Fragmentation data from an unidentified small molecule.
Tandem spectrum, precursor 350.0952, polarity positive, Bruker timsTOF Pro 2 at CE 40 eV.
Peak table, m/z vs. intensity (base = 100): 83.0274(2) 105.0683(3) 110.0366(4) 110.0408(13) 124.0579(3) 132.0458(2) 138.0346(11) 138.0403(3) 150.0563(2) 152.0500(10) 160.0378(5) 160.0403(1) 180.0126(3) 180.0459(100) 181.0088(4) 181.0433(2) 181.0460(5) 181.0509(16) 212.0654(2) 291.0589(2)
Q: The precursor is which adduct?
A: [M+H]+
Q: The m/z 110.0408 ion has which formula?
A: C6H5FN+
Q: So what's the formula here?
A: C16H16FN3O3S
Q: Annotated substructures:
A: amide, benzene ring, thiophene, aryl fluoride
Q: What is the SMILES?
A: Cc1c(C)sc(NC(=O)c2ccc(F)c(NC(C)=O)c2)c1C(N)=O
Q: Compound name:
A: 2-(3-acetamido-4-fluorobenzamido)-4,5-dimethylthiophene-3-carboxamide
